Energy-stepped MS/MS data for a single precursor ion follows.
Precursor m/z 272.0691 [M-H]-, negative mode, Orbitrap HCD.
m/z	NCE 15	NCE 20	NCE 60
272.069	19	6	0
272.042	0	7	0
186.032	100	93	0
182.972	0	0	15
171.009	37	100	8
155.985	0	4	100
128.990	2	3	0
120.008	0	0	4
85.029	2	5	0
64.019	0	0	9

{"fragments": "186.032 C8H9ClNO2-", "formula": "C12H16ClNO4", "smiles": "COc1cc(NC(=O)CCCO)c(OC)cc1Cl"}
